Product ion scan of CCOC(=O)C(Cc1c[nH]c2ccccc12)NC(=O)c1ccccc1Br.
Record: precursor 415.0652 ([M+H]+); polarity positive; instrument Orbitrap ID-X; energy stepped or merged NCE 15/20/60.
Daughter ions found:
| m/z | rel. int. | ion |
|---|---|---|
| 94.041 | 7 |  |
| 130.065 | 9 | C9H8N+ |
| 146.060 | 2 |  |
| 170.060 | 5 | C11H8NO+ |
| 172.959 | 3 |  |
| 182.944 | 100 | C7H4BrO+ |
| 188.071 | 3 | C11H10NO2+ |
| 216.102 | 9 | C13H14NO2+ |
| 341.029 | 51 | C17H14BrN2O+ |
| 369.023 | 13 | C18H14BrN2O2+ |
| 415.065 | 3 | C20H20BrN2O3+ |
